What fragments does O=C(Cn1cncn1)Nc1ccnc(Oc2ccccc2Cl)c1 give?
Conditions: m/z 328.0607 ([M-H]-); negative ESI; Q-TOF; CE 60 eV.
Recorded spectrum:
[65.999, 7]
[68.026, 68] "C2H2N3-"
[80.026, 28] "C3H2N3-"
[82.040, 10] "C3H4N3-"
[89.016, 6]
[108.021, 37] "C4H2N3O-"
[126.996, 100] "C6H4ClO-"
[134.012, 14]
[135.020, 18] "C6H3N2O2-"
[154.053, 6] "C10H6N2-"
[155.064, 4]
[183.055, 4] "C11H7N2O-"
